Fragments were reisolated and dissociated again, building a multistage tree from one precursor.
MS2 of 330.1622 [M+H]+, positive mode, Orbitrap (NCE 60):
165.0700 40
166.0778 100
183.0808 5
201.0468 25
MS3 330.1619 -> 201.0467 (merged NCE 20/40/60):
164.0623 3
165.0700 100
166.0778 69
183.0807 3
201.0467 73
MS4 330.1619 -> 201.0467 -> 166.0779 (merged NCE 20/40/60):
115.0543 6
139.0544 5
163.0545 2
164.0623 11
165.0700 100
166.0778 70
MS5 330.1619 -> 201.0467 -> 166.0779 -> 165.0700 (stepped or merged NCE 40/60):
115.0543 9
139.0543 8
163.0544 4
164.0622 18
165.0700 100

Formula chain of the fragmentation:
C20H25ClNO+ -(C7H15NO)-> C13H10Cl+ -(Cl)-> C13H10+ -(H)-> C13H9+
{"formula": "C20H24ClNO", "smiles": "Clc1ccc(C(OCCN2CCCCC2)c2ccccc2)cc1", "name": "cloperastine"}
